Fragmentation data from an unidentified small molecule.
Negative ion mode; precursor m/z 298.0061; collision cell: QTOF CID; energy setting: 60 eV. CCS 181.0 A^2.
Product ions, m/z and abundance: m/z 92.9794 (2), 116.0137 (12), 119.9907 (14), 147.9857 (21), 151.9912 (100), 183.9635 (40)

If [M-H]- is correct, the neutral compound is 298.0061 + 1.0073 = 299.0134 Da.
Of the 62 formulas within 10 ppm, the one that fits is C11H10ClN3O3S (+0.8 ppm, RDBE 8).
Fragment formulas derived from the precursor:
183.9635 C7H3ClNOS-, loss of C4H6N2O2
151.9912 C7H3ClNO-, loss of C4H6N2O2S
147.9857 C7H2NOS-, loss of C4H7ClN2O2
119.9907 C6H2NS-, loss of C5H7ClN2O3
116.0137 C7H2NO-, loss of C4H7ClN2O2S
Answer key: {3-[(6-chloro-1,3-benzoxazol-2-yl)sulfanyl]propanoyl}urea (C11H10ClN3O3S); SMILES NC(=O)NC(=O)CCSc1nc2ccc(Cl)cc2o1
